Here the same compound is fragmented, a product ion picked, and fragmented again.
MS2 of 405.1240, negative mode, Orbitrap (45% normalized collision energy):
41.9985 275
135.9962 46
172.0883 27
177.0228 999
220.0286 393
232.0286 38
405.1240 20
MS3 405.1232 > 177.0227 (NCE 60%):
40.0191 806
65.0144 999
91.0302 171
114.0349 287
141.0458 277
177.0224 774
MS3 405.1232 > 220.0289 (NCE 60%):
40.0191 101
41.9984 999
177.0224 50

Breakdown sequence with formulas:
C21H18ClN6O- -(C12H12N4O)-> C9H6ClN2-
C21H18ClN6O- -(C11H11N3)-> C10H7ClN3O-
1. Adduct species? [M-H]-
2. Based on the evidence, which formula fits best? C21H19ClN6O
3. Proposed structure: O=C(c1cc(-c2ccc(Cl)cc2)n[nH]1)N1CCCC(c2nnc3ccccn23)C1
